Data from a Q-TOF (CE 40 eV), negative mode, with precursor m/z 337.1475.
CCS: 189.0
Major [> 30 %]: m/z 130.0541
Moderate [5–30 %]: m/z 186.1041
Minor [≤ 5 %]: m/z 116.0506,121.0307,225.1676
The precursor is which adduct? [M-H]-. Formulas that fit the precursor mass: C19H19FN4O (+1.4 ppm), C15H24F2O6 (+2.0 ppm), C20H28Cl2 (-6.0 ppm), C14H26O9 (-8.6 ppm); 49 CHNOPSFCl formulas within 10 ppm. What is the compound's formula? C19H19FN4O. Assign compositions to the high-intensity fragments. 186.1041 C11H12N3-, 130.0541 C8H6N2-, 116.0506 C8H6N-. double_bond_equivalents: 12. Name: 3-(3,5-dimethyl-1-phenyl-1H-pyrazol-4-yl)-1-[(4-fluorophenyl)methyl]urea. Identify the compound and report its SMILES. Cc1nn(-c2ccccc2)c(C)c1NC(=O)NCc1ccc(F)cc1.
